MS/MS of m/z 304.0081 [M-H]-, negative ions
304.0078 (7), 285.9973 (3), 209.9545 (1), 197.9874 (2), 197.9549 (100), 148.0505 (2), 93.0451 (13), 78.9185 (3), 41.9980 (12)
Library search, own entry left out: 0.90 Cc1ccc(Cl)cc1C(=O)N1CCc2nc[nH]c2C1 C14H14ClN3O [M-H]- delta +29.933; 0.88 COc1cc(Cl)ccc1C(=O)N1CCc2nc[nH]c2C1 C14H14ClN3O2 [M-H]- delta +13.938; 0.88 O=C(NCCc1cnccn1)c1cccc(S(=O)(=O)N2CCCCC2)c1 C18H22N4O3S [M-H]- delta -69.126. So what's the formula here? C13H12BrN3O. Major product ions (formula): 197.9549 C7H5BrNO-; 93.0451 C5H5N2-; 41.9980 CNO-. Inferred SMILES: O=C(c1ccc(Br)cc1)N1CCc2nc[nH]c2C1. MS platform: Orbitrap ID-X. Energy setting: NCE 30%.
